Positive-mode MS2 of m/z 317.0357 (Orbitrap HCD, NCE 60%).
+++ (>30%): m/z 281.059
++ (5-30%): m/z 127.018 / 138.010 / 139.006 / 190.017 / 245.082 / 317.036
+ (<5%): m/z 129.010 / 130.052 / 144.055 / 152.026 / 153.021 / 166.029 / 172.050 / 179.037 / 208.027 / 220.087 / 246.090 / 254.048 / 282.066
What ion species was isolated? [M+H]+
What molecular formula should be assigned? C15H10Cl2N4
In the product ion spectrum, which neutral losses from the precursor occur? Cl (a chlorine radical) to 282.066; ClH (hydrogen chloride) to 281.059
How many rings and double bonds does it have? 12
What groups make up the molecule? aniline nitrogen; benzene ring; pyridine; pyrimidine; aryl chloride
Structure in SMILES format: Clc1cccc(Nc2nccc(-c3ccnc(Cl)c3)n2)c1
